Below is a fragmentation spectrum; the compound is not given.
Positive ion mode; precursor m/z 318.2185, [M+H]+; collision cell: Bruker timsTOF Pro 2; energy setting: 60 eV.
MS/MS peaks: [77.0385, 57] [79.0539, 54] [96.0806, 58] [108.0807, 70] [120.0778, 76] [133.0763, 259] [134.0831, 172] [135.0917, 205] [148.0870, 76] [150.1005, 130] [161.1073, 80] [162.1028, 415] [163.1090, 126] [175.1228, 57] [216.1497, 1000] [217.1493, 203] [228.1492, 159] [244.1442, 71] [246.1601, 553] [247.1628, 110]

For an [M+H]+ ion, the uncharged species has mass 318.2185 - 1.0073 = 317.2112 Da.
10 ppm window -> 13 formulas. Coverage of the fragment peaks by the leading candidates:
C16H32NO3P -2.4 ppm, 62%
C18H27N3O2 +2.8 ppm, 89%
C11H24FN9O +7.7 ppm, 64%
Fragments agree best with C18H27N3O2, which has 7 rings plus double bonds and a +2.8 ppm error.
Annotated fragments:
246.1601 C14H20N3O+, loss of C4H8O
228.1492 C14H18N3+, loss of C4H10O2
216.1497 C13H18N3+, loss of C5H10O2
162.1028 C9H12N3+, loss of C9H16O2
135.0917 C8H11N2+, loss of C10H17NO2
134.0831 C8H10N2+, loss of C10H18NO2
133.0763 C8H9N2+, loss of C10H19NO2
Fragment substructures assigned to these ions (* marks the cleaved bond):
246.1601 *C(O)C1(*)CCN(c2cc(C)nc(C3CC3)n2)CC1
216.1497 *C1(*)CCN(c2cc(C)nc(C3CC3)n2)CC1
135.0917 *c1cc(C)nc(C2CC2)n1
134.0831 *c1cc(C)nc(C2CC2)n1
Match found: C18H27N3O2 / CCOC1CC(O)C12CCN(c1cc(C)nc(C3CC3)n1)CC2
